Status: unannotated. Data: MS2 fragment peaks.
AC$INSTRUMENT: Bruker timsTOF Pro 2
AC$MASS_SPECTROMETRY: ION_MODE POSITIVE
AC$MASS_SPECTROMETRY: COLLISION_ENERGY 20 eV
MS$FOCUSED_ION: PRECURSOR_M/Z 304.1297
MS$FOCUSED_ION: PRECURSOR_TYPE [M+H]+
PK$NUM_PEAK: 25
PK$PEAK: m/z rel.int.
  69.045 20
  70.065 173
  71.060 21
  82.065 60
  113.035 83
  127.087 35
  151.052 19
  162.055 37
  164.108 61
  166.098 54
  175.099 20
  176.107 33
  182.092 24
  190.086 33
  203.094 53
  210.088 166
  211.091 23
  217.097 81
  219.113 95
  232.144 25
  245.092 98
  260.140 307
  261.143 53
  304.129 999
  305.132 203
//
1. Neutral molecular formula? C15H17N3O4
2. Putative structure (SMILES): C(C(=O)N1CCC(Oc2ccccc2)C1)n1nc(C)oc1=O
3. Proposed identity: 5-methyl-3-{2-oxo-2-[(3S)-3-phenoxypyrrolidin-1-yl]ethyl}-2,3-dihydro-1,3,4-oxadiazol-2-one
